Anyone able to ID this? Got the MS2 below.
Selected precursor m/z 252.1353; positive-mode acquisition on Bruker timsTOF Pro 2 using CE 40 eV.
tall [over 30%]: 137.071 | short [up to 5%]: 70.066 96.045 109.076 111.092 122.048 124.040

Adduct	[M+H]+
Neutral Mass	251.1270
Formula	C12H17N3O3
Rdbe	6
Smiles	Cc1nn(C)c(C)c1C(=O)N1CCC(C(=O)O)C1
